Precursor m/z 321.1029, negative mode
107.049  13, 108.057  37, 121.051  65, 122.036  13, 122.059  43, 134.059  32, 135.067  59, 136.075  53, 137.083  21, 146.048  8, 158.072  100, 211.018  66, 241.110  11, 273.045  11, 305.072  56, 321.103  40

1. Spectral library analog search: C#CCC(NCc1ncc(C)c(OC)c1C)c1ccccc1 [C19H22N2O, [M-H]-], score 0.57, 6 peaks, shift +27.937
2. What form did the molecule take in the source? [M-H]-
3. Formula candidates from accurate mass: C14H18N4O3S (+0.7 ppm), C14H16ClFN6 (-2.2 ppm), C10H17F2N6O2P (-5.2 ppm); 59 CHNOPSFCl formulas within 10 ppm
4. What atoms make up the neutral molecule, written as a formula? C14H18N4O3S
5. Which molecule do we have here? N-(3-cyclopropyl-1-methyl-1H-1,2,4-triazol-5-yl)-2-methoxy-5-methylbenzene-1-sulfonamide
6. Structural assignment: COc1ccc(C)cc1S(=O)(=O)Nc1nc(C2CC2)nn1C
7. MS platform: Bruker timsTOF Pro 2
8. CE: 40 eV
9. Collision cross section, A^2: 173.0
